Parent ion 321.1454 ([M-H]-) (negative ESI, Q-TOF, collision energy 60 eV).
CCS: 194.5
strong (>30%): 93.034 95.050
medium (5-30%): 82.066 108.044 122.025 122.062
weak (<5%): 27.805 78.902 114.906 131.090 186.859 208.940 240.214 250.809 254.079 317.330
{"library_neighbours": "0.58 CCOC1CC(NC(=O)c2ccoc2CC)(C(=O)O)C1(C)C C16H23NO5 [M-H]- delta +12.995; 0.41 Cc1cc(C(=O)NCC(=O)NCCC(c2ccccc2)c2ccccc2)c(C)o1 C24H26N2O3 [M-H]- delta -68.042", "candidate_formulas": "C16H22N2O5 (-0.6 ppm), C9H19FN8O4 (+4.2 ppm), C11H23ClF4N4 (-6.4 ppm), C14H27FN2OS2 (-6.9 ppm), C15H23N4O2P (-9.9 ppm); 39 CHNOPSFCl formulas within 10 ppm", "formula": "C16H22N2O5", "precursor_ion": "C16H21N2O5-", "rdbe": "7", "smiles": "Cc1cc(C(=O)N2CCN(C3(C(=O)O)CCOC3)CC2)c(C)o1"}
